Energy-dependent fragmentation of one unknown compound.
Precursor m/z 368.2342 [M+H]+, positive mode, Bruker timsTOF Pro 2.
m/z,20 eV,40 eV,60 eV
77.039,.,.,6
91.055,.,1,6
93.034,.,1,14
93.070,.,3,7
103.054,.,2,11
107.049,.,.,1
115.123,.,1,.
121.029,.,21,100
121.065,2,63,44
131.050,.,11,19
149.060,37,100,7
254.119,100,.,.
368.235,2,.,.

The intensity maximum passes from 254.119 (C16H16NO2+) at low energy to 121.029 (C7H5O2+) at high energy.
Which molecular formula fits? C22H29N3O2. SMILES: CCOc1ccccc1C(=O)Nc1ccc(CN2CCN(CC)CC2)cc1.
